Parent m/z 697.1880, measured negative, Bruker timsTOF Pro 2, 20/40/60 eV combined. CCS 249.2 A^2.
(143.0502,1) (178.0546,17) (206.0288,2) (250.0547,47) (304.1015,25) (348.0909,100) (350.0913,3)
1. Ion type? [2M-H]-
2. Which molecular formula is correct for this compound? C17H19NO5S
3. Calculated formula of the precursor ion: C34H37N2O10S2-
4. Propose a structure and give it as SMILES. O=C(O)c1cc(S(=O)(=O)NCCOC2CCC2)cc2ccccc12
5. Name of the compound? 3-[(2-cyclobutoxyethyl)sulfamoyl]naphthalene-1-carboxylic acid
